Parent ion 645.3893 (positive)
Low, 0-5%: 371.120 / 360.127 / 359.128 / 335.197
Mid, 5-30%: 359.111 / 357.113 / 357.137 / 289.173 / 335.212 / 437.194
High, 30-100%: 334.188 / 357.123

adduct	[2M+Na]+
neutral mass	311.1998
formula	C19H25N3O
fragments	334.188 C19H25N3NaO+
instrument	Bruker timsTOF Pro 2
collision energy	40 eV
ccs	271.9
